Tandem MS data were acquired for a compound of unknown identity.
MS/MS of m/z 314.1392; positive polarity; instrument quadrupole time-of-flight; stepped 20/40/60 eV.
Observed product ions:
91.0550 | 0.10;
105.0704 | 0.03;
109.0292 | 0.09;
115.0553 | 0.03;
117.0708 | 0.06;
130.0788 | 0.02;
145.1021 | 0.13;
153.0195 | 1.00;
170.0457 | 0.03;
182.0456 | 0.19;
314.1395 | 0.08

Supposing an [M+H]+ ion, M works out to 314.1392 - 1.0073 = 313.1319 Da.
Note: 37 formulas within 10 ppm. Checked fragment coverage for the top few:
C11H19N7O2S -0.5 ppm, 100%
C18H19NO4 +1.6 ppm, 100%
C15H20FNO5 -2.0 ppm, 100%
C16H21F2NOS +2.3 ppm, 95%
C15H23NO4S -9.1 ppm, 100%
Coverage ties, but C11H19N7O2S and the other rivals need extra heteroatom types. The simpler C18H19NO4 is right (+1.6 ppm; RDBE 10).
Which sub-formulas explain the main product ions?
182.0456 C8H8NO4+, loss of C10H12
153.0195 C7H5O4+, loss of C11H15N
145.1021 C11H13+, loss of C7H7NO4
117.0708 C9H9+, loss of C9H11NO4
115.0553 C9H7+, loss of C9H13NO4
109.0292 C6H5O2+, loss of C12H15NO2
91.0550 C7H7+, loss of C11H13NO4; benzyl/tropylium
The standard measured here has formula C18H19NO4 and structure Cc1cc(C(=O)O)oc1C(=O)NCC(c1ccccc1)C1CC1.
